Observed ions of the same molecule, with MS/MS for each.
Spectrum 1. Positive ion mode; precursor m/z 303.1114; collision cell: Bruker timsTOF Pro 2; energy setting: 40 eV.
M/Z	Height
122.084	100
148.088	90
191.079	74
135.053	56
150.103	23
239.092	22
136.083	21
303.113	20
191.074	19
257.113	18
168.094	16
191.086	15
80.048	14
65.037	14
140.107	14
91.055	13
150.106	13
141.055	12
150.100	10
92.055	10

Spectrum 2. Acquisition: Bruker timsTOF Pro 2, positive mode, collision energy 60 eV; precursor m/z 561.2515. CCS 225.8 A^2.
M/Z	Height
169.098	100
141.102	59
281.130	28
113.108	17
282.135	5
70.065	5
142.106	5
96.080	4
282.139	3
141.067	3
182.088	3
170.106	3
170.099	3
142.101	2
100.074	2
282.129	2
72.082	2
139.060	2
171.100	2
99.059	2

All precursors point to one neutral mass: 280.1222 from 303.1114 as [M+Na]+, 280.1221 from 561.2515 as [2M+H]+.
Proposed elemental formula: C14H17FN2O3
Annotated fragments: from the [2M+H]+ precursor, 281.130 C14H18FN2O3+; 141.102 C7H13N2O+; 113.108 C6H13N2+; 96.080 C6H10N+; 70.065 C4H8N+
Assigned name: 1-ethyl-4-[2-(2-fluorophenoxy)ethyl]piperazine-2,3-dione
Top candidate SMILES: C1CN(CC)C(=O)C(=O)N1CCOc1ccccc1F
